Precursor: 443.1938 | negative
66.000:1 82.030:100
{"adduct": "[M+HCOO]-", "neutral_mass": "398.1954", "formula": "C21H26N4O4", "smiles": "Cc1cc(C(=O)NC2CCN(C(=O)CC(C)NC(=O)c3ccccc3)CC2)no1", "instrument": "Bruker timsTOF Pro 2", "collision_energy": "60 eV", "ccs": "203.2"}
